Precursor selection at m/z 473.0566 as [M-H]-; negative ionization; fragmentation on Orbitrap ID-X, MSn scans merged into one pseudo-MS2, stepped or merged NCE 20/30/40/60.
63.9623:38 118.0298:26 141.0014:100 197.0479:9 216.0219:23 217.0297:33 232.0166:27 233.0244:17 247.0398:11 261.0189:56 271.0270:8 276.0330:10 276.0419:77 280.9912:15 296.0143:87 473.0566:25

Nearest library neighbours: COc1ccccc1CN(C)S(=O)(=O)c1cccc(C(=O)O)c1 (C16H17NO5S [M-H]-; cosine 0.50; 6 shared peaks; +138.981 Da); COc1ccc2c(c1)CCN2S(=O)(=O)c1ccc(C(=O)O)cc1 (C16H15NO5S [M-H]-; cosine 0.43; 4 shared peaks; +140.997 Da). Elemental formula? C22H19ClN2O6S. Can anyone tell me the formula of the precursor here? C22H18ClN2O6S-. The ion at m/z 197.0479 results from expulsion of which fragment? C13H8O5S. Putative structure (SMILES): c1ccccc1S(=O)(=O)N(CC(=O)Nc1ccc2c(c1)OCO2)c1cc(Cl)ccc1OC.
